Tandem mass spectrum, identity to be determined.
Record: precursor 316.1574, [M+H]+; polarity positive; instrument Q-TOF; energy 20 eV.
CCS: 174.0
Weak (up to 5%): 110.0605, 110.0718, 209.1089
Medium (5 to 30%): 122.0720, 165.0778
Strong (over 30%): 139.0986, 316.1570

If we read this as [M+H]+, the neutral should be 316.1574 - 1.0073 = 315.1501 Da.
34 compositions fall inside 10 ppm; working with C16H18FN5O (+1.9 ppm; RDBE 10).
Fragments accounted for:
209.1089 C11H14FN2O+, loss of C5H5N3
165.0778 C7H9N4O+, loss of C9H10FN
So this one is 3-[1-(2-fluorophenyl)cyclopropyl]-1-({5H,6H,7H-pyrrolo[2,1-c][1,2,4]triazol-3-yl}methyl)urea, C16H18FN5O, with SMILES O=C(NCc1nnc2n1CCC2)NC1(c2ccccc2F)CC1.
